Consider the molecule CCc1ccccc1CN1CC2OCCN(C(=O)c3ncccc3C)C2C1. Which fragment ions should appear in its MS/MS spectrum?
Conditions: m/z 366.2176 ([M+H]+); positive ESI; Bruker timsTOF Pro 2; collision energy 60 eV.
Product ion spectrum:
77.040 [182] "C6H5+"; 79.055 [39] "C6H7+"; 91.055 [1000] "C7H7+"; 92.050 [123] "C6H6N+"; 93.071 [111] "C7H9+"; 103.055 [244] "C8H7+"; 104.062 [173] "C8H8+"; 115.055 [168] "C9H7+"; 117.071 [637] "C9H9+"; 119.086 [993] "C9H11+"
Ion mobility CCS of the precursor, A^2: 191.5
